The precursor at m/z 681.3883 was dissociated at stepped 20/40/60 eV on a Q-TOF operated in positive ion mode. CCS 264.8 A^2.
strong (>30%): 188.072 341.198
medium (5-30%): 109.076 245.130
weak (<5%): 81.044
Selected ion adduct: [2M+H]+. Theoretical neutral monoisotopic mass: 340.1899. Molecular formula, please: C19H24N4O2. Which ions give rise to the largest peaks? 341.198 C19H25N4O2+, 188.072 C11H10NO2+, 109.076 C6H9N2+. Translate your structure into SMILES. C1(C)(C)C(=O)Nc2ccc(C(=O)N(CC)Cc3cnn(CC)c3)cc21.
